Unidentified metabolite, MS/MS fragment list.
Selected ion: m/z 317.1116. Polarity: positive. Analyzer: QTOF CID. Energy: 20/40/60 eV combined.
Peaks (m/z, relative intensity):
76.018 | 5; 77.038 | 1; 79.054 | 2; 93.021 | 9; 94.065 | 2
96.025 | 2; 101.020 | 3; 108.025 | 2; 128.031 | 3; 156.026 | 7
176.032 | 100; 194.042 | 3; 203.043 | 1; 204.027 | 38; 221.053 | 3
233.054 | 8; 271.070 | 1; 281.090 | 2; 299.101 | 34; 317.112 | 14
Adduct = [M+H]+
Neutral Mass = 316.1035
Precursor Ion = C14H16F3N2O3+
Fragments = 299.101 C14H14F3N2O2+, 204.027 C8H5F3NO2+, 176.032 C7H5F3NO+
Neutral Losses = H2O (water) to 299.101
Formula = C14H15F3N2O3
Rdbe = 7
Groups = amide, alcohol, pyridine, pyrrolidine, trifluoromethyl
Smiles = O=C(c1ccc(OCC(F)(F)F)cn1)N1CC(O)C2(CC2)C1
Name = 5-[5-(2,2,2-trifluoroethoxy)pyridine-2-carbonyl]-5-azaspiro[2.4]heptan-7-ol
